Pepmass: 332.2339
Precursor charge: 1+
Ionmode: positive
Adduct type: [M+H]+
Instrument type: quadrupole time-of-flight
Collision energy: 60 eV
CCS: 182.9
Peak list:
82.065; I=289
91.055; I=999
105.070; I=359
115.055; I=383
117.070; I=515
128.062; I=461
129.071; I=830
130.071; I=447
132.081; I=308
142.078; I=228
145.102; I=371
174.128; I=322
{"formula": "C19H29N3O2", "smiles": "CC1(C)OCCC1NC(=O)N1CCC(CN)(c2ccccc2)CC1"}
